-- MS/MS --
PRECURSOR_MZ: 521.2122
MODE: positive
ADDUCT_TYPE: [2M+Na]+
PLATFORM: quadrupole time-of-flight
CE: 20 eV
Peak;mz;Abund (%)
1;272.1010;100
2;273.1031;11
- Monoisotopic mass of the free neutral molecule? 249.1113
- Formula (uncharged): C12H15N3O3
- Which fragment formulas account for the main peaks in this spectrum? 272.1010 C12H15N3NaO3+
